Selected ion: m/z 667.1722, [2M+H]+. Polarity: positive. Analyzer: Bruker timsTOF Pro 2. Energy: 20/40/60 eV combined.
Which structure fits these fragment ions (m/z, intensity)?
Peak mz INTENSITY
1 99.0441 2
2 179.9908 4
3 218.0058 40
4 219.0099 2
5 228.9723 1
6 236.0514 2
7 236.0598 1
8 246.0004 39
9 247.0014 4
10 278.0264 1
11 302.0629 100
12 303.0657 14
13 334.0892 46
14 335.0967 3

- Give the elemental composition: C12H19N3O4S2
- Structure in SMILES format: C(=O)(Nc1ncc(S(=O)(=O)NC(C)(C)C)s1)C1CC1OC
